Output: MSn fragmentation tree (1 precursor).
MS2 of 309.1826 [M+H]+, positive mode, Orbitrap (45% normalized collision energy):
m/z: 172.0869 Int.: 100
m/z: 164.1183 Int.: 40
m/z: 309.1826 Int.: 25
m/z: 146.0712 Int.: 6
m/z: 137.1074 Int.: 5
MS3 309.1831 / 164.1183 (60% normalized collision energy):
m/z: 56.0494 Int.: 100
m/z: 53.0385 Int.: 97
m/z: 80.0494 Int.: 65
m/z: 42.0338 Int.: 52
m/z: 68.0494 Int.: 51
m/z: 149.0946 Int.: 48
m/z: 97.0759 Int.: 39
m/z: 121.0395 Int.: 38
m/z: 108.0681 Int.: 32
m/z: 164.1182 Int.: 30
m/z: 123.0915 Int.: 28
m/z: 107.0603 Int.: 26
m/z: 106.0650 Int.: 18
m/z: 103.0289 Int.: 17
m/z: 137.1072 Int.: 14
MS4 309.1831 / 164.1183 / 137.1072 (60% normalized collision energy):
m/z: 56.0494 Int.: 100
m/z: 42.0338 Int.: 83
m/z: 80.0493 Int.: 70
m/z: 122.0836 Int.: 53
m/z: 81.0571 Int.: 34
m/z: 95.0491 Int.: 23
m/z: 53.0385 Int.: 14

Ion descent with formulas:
C17H21N6+, minus C8H7N3 gives C9H14N3+, minus CHN gives C8H13N2+
Identify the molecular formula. C17H20N6
Candidate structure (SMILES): CCc1cc(N2CCN(c3cc(C#N)ccn3)CC2)nc(C)n1
Which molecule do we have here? 2-[4-(6-ethyl-2-methylpyrimidin-4-yl)piperazin-1-yl]pyridine-4-carbonitrile
